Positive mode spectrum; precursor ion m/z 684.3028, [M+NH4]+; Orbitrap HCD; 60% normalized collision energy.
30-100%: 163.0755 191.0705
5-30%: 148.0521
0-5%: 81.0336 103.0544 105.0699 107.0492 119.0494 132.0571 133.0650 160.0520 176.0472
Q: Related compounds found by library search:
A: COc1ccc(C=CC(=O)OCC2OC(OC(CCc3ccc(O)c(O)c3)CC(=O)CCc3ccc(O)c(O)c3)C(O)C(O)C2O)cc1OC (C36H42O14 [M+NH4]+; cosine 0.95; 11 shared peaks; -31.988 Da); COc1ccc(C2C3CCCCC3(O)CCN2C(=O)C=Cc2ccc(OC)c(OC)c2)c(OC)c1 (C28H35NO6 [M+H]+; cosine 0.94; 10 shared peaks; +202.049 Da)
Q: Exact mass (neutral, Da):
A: 666.2676
Q: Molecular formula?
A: C36H42O12
Q: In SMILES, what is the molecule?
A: COc1ccc(C=CC(=O)OCC2OC(OC(CCc3ccc(O)cc3)CC(=O)CCc3ccc(O)cc3)C(O)C(O)C2O)cc1OC
